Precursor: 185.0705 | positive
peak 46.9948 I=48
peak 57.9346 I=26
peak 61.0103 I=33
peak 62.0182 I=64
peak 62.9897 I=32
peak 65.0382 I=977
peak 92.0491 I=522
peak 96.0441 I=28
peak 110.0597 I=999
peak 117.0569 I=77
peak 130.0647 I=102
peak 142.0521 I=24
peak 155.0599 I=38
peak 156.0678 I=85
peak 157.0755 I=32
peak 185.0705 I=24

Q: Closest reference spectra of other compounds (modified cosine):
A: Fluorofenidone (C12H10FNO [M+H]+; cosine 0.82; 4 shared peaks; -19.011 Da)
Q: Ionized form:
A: [M+H-H2O]+
Q: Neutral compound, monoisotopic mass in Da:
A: 202.0742
Q: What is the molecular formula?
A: C11H10N2O2
Q: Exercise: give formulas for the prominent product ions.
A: 110.0597 C6H8NO+; 92.0491 C6H6N+; 65.0382 C5H5+
Q: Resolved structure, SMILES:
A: O=C(O)c1cccn1Cc1ccccn1
Q: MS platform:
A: Orbitrap ID-X
Q: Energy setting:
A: NCE 60%
